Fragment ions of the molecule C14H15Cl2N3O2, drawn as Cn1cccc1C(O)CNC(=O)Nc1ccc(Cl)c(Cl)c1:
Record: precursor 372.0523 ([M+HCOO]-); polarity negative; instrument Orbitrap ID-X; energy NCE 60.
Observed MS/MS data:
strong (>30%): 159.9716 41.9980 [CNO-]
medium (5-30%): 165.0659 137.0713 [C7H9N2O-]
weak (<5%): 44.9976 123.9952
